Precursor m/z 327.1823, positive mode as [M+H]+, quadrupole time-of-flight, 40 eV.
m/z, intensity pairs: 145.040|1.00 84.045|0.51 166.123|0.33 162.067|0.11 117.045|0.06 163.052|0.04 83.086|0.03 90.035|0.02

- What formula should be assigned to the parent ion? C18H23N4O2+
- Interpreted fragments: 166.123 C10H16NO+; 162.067 C8H8N3O+; 145.040 C8H5N2O+; 117.045 C7H5N2+; 84.045 C4H6NO+
- The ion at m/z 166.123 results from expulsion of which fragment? C8H7N3O
- Empirical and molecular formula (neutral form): C18H22N4O2
- Groups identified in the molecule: amide; lactam; pyridine; imidazole
- Structure, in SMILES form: C1CCCCC1N1CC(NC(=O)c2cn3ccccc3n2)CC1=O
